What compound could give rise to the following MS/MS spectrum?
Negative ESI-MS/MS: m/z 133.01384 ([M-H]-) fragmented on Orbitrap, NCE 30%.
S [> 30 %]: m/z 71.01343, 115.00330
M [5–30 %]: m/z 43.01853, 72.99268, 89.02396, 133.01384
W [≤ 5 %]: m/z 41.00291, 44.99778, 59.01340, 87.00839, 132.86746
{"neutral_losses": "H2O (water) to 115.00330, CO2 (carbon dioxide) to 89.02396, C2H4O2 (acetic acid) to 72.99268", "formula": "C4H6O5", "groups": "carboxylic acid; alcohol", "smiles": "O=C(O)CC(O)C(=O)O", "name": "malic acid"}
